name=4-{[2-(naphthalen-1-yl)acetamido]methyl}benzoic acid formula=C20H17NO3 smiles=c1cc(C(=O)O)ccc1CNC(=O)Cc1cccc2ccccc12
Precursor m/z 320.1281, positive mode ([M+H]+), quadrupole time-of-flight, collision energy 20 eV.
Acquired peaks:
above 30% of base peak: 135.0449 141.0704 320.1287
5-30%: 134.0604 152.0710 274.1231 302.1180
below 5%: 107.0496 143.0858 284.1069
